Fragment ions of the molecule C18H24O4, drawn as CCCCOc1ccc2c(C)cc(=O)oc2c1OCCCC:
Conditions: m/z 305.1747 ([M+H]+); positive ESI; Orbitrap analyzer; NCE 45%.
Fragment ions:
peakList = {193.0497: (100, "C10H9O4+"), 249.1124: (16, "C14H17O4+"), 147.0441: (11, "C9H7O2+"), 192.0418: (8, "C10H8O4+"), 103.0541: 5, 119.0491: 3, 205.0498: (2, "C11H9O4+")}
